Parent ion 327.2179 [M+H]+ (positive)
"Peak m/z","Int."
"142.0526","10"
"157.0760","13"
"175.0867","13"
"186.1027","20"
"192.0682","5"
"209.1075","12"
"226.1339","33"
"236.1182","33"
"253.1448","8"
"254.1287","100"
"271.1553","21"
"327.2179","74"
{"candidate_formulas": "C19H26N4O (-0.1 ppm), C15H31FO6 (+0.5 ppm), C9H24F2N10O (+1.1 ppm), C12H23FN10 (+4.6 ppm); 11 CHNOPSFCl formulas within 5 ppm", "formula": "C19H26N4O", "fragments": "271.1553 C15H19N4O+; 254.1287 C15H16N3O+; 236.1182 C15H14N3+; 226.1339 C14H16N3+; 209.1075 C14H13N2+; 186.1027 C11H12N3+; 157.0760 C10H9N2+; 142.0526 C9H6N2+", "neutral_losses": "C4H8 (butene) to 271.1553", "smiles": "Cc1cc(C)c2ccc(N3CCC(C(=O)NC(C)(C)C)C3)nc2n1", "instrument": "Orbitrap ID-X, MSn scans merged into one pseudo-MS2", "collision_energy": "NCE 20/40/45/60 merged"}
